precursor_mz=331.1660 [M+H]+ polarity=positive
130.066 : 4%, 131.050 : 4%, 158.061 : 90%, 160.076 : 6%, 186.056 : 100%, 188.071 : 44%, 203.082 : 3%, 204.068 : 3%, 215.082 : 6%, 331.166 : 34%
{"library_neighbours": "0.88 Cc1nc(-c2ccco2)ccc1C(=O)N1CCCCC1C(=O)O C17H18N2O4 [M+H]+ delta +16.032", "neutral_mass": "330.1580", "candidate_formulas": "C11H19F5N6 (-1.2 ppm), C18H22N2O4 (+2.3 ppm), C16H21F3N2O2 (+9.7 ppm); 48 CHNOPSFCl formulas within 10 ppm", "formula": "C18H22N2O4", "precursor_ion": "C18H23N2O4+", "fragments": "215.082 C12H11N2O2+; 188.071 C11H10NO2+; 186.056 C11H8NO2+; 160.076 C10H10NO+; 158.061 C10H8NO+; 130.066 C9H8N+", "smiles": "Cc1nc2ccc(O)cc2cc1C(=O)NCC1(CCO)CCOC1", "instrument": "Bruker timsTOF Pro 2", "collision_energy": "40 eV", "ccs": "183.8"}
